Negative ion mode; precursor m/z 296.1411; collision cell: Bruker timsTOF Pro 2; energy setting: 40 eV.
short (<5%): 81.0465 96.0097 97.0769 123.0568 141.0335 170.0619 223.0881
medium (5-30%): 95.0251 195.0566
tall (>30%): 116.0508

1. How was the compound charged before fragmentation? [M-H]-
2. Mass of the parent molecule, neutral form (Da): 297.1477
3. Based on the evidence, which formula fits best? C17H19N3O2
4. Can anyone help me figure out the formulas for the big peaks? 141.0335 C10H5O-, 116.0508 C8H6N-, 97.0769 C5H9N2-, 95.0251 C4H3N2O-, 81.0465 C4H5N2-
5. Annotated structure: C#Cc1cccc(NC(=O)CCc2nc(C(C)(C)C)no2)c1
6. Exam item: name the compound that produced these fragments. 3-(3-tert-butyl-1,2,4-oxadiazol-5-yl)-N-(3-ethynylphenyl)propanamide
